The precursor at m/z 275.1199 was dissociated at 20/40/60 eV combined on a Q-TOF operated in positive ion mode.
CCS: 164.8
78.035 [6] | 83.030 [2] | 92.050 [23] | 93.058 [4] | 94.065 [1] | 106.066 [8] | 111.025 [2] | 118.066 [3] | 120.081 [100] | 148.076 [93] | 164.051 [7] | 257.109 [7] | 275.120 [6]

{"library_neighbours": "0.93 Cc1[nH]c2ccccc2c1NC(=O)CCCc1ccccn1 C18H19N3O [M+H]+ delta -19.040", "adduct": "[M+H]+", "neutral_mass": "274.1118", "formula": "C15H15FN2O2", "fragments": "257.109 C15H14FN2O+; 164.051 C9H7FNO+; 93.058 C6H7N+", "neutral_losses": "H2O (water) to 257.109", "smiles": "O=C(CCCc1ccccn1)Nc1cc(F)ccc1O"}
